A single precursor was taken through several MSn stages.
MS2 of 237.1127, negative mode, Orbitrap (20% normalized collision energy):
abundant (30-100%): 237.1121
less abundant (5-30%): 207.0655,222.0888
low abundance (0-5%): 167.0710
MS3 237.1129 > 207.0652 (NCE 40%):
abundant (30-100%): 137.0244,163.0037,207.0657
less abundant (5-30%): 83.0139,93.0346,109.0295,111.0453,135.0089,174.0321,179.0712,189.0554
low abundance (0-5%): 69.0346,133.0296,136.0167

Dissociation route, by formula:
C13H17O4- -(C2H6)-> C11H11O4-
1. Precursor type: [M-H]-
2. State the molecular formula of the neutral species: C13H18O4
3. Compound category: Carbonyl compounds
4. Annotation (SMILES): CCCC(=O)c1c(OC)cc(O)c(CC)c1O
5. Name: Deoxyphomalone
